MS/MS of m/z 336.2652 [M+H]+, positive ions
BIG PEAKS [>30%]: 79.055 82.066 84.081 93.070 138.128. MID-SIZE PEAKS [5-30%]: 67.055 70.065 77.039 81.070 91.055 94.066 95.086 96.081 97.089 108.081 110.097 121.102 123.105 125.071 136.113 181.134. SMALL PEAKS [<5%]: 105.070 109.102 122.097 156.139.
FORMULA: C19H33N3O2
GROUPS: tertiary amine, urea, piperidine
SMILES: C=C(C)CN1CCC(NC(=O)NC2CCOC23CCCCC3)CC1
INSTRUMENT: Bruker timsTOF Pro 2
COLLISION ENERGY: 60 eV
CCS: 185.0
